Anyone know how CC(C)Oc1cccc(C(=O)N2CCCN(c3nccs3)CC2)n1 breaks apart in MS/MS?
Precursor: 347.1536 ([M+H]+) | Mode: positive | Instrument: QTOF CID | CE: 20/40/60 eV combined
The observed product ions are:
94.0291  29 [C5H4NO+];
113.0173  6 [C4H5N2S+];
122.0241  18 [C6H4NO2+];
141.0485  9 [C6H9N2S+];
151.0508  11 [C7H7N2O2+];
177.0666  8 [C9H9N2O2+];
179.0825  11 [C9H11N2O2+];
184.0911  5 [C8H14N3S+];
205.0075  5;
205.0979  10 [C11H13N2O2+];
305.1075  100 [C14H17N4O2S+];
347.1542  50 [C17H23N4O2S+]
